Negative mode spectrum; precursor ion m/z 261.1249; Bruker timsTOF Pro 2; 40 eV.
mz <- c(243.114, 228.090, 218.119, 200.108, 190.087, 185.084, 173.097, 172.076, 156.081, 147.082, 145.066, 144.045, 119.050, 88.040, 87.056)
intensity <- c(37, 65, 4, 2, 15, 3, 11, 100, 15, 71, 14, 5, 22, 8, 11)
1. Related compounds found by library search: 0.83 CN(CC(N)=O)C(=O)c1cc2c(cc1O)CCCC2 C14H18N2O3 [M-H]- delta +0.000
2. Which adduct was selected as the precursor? [M-H]-
3. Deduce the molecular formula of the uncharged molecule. C14H18N2O3
4. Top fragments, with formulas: 243.114 C14H15N2O2-; 228.090 C13H12N2O2-; 172.076 C11H10NO-; 147.082 C10H11O-; 119.050 C8H7O-
5. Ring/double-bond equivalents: 7
6. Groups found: amide; phenol; benzene ring
7. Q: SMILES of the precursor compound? c12cc(C(=O)NC(C)C(N)=O)c(O)cc1CCCC2
